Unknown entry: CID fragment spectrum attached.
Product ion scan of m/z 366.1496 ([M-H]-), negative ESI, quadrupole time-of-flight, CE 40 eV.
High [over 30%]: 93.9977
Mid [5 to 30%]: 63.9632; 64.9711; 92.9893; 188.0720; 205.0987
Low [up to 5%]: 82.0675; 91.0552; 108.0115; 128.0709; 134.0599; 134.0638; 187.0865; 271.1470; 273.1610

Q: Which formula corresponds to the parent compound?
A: C17H25N3O4S
Q: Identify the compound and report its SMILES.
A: c1ccc(C)cc1C(=O)NC(C)C(=O)N1CCCC1CS(=O)(=O)NC
